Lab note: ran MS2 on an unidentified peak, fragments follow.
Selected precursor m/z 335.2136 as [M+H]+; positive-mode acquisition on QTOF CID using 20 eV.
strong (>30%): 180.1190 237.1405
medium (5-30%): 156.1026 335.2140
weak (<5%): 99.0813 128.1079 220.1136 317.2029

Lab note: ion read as [M+H]+, so M = 335.2136 - 1.0073 = 334.2063 Da.
Formula: C19H27FN2O2, +2.0 ppm, RDBE 7 (one of 20 candidates at 10 ppm).
Product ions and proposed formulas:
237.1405 C13H18FN2O+, loss of C6H10O
180.1190 C11H15FN+, loss of C8H13NO2
156.1026 C8H14NO2+, loss of C11H14FN
The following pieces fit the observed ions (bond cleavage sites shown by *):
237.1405 *NCC(=O)N1CCCC1Cc1ccc(F)cc1
180.1190 *N1CCCC1Cc1ccc(F)cc1
156.1026 *C(=O)CNC(=O)CC(C)(C)C
Thus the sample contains N-(2-{2-[(4-fluorophenyl)methyl]pyrrolidin-1-yl}-2-oxoethyl)-3,3-dimethylbutanamide (C19H27FN2O2), drawn as CC(C)(C)CC(=O)NCC(=O)N1CCCC1Cc1ccc(F)cc1.
